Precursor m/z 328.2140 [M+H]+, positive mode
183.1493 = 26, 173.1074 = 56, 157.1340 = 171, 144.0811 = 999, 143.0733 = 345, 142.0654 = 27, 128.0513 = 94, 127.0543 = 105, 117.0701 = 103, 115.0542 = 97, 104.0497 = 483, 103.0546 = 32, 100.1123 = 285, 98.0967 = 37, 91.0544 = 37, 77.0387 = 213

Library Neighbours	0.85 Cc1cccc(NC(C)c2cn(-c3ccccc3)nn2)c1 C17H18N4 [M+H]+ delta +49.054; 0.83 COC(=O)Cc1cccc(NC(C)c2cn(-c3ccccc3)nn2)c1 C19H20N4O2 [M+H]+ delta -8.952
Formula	C18H25N5O
Precursor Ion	C18H26N5O+
Fragments	157.1340 C8H17N2O+; 100.1123 C6H14N+; 77.0387 C6H5+
Diagnostic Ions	77.0387 = phenyl
Smiles	CC(NCC(=O)N1CCCCCC1)c1cn(-c2ccccc2)nn1
Instrument	Bruker timsTOF Pro 2
Collision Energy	40 eV
Ccs	186.0
